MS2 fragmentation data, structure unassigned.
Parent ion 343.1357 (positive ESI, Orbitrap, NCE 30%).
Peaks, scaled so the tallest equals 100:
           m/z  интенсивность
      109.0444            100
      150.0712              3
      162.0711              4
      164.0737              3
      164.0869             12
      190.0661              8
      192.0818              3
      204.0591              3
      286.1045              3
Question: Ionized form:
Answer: [M+H]+
Question: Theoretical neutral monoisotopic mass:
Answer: 342.1292
Question: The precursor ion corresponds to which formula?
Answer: C18H17F2N4O+
Question: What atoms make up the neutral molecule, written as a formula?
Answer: C18H16F2N4O
Question: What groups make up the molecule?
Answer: amide; benzene ring; aryl fluoride
Question: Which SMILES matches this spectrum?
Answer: O=C(NCc1ccccc1F)c1nnn(-c2cc(F)ccc2C)c1C
